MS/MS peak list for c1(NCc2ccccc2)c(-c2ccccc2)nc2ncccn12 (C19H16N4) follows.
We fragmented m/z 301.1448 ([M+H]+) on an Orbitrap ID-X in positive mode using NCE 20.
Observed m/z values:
faint (below 5%)	274.1342
moderate (5-30%)	210.0902 [C12H10N4+]
intense (above 30% of base peak)	301.1448 [C19H17N4+], 184.0870
